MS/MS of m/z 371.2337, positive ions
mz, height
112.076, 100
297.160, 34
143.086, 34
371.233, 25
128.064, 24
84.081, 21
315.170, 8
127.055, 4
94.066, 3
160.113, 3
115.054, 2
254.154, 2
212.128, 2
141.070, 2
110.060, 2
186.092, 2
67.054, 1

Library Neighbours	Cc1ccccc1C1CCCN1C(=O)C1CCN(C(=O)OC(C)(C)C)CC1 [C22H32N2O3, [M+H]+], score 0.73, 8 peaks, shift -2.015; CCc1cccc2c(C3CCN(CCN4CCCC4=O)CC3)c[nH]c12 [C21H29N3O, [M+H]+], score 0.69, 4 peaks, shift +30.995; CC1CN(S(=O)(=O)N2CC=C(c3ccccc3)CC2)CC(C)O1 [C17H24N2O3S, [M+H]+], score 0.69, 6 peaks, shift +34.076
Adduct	[M+H]+
Formula	C22H30N2O3
Precursor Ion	C22H31N2O3+
Smiles	CC(C)COC(=O)N1CCC(C(=O)N2CC3CCC2c2ccccc23)CC1
Instrument	Bruker timsTOF Pro 2
Collision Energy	20/40/60 eV combined
Ccs	196.5
